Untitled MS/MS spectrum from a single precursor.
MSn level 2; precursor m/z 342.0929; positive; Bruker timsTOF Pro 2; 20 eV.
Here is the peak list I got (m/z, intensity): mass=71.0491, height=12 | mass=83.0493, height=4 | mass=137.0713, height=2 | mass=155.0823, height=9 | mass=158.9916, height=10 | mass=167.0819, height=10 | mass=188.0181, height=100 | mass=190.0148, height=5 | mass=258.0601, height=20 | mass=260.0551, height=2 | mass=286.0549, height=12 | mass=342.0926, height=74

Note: [M+H]+ assumed; M = 342.0929 - 1.0073 = 341.0856 Da.
Taking C14H16FN3O4S from the 86 candidates at 10 ppm (+3.1 ppm error, RDBE 8).
Explained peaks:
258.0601 C11H13FNO3S+, loss of C3H4N2O
188.0181 C7H7FNO2S+, loss of C7H10N2O2
167.0819 C8H11N2O2+, loss of C6H6FNO2S
158.9916 C6H4FO2S+, loss of C8H13N3O2
83.0493 C5H7O+, loss of C9H10FN3O3S
71.0491 C4H7O+, loss of C10H10FN3O3S
Fragment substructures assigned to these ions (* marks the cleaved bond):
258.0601 *C1OCCC1CNS(=O)(=O)c1ccccc1F
188.0181 *CNS(=O)(=O)c1ccccc1F
167.0819 *CC1CCOC1c1nc(C)no1
158.9916 *S(=O)(=O)c1ccccc1F
Compound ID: 2-fluoro-N-{[(2S,3S)-2-(3-methyl-1,2,4-oxadiazol-5-yl)oxolan-3-yl]methyl}benzene-1-sulfonamide; molecular formula C14H16FN3O4S; SMILES Cc1noc(C2OCCC2CNS(=O)(=O)c2ccccc2F)n1
